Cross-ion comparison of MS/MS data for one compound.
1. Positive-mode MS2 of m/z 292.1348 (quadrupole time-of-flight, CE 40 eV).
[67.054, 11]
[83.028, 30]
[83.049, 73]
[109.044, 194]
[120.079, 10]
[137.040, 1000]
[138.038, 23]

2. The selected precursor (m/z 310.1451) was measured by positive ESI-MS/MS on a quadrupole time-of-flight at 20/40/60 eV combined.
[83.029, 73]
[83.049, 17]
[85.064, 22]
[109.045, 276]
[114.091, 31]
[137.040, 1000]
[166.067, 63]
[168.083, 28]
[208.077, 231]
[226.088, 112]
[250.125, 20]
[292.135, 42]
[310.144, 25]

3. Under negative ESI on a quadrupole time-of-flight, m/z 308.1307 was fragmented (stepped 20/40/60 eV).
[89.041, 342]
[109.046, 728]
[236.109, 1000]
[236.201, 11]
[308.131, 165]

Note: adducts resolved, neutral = 309.1381 from 292.1348 as [M+H-H2O]+, 309.1378 from 310.1451 as [M+H]+, 309.1380 from 308.1307 as [M-H]-.
FORMULA: C16H20FNO4
FRAGMENTS: from the [M+H]+ precursor, 226.088 C11H13FNO3+; 208.077 C11H11FNO2+; 166.067 C9H9FNO+; 137.040 C8H6FO+; 109.045 C7H6F+
SMILES: Cc1ccc(F)c(C(=O)N(CCC(=O)O)C2CCOCC2)c1
